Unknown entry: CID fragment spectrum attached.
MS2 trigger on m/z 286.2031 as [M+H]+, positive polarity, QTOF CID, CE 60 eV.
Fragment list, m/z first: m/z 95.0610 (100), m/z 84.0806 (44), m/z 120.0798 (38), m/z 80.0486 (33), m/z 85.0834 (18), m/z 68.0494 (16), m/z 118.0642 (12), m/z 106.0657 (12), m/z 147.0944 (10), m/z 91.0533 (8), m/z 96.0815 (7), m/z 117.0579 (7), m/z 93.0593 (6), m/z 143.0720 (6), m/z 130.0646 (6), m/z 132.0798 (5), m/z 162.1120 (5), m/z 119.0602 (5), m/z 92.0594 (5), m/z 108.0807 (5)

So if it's [M+H]+, the molecule itself is 286.2031 - 1.0073 = 285.1958 Da.
Of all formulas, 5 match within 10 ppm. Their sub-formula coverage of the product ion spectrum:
C16H23N5 +1.7 ppm, 88%
C13H24FN5O -2.3 ppm, 81%
C15H28ClN3 -4.7 ppm, 62%
C10H25F2N5O2 -6.3 ppm, 35%
Scoring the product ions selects C16H23N5 (mass error +1.7 ppm, RDBE 8).
MS2 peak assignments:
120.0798 C8H10N+, loss of C8H14N4
118.0642 C8H8N+, loss of C8H16N4
117.0579 C8H7N+, loss of C8H17N4
106.0657 C7H8N+, loss of C9H16N4
96.0815 C6H10N+, loss of C10H14N4
95.0610 C5H7N2+, loss of C11H17N3
84.0806 C5H10N+, loss of C11H14N4
80.0486 C5H6N+, loss of C11H18N4
68.0494 C4H6N+, loss of C12H18N4
Fragment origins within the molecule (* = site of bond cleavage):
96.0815 *CC1CCN(C)C1*
95.0610 *Cc1c[nH]nc1C
84.0806 *C1CCN(C)C1*
80.0486 *c1cccnc1
Record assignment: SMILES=Cc1n[nH]cc1CNCC1CCN(C)C1c1cccnc1; formula=C16H23N5
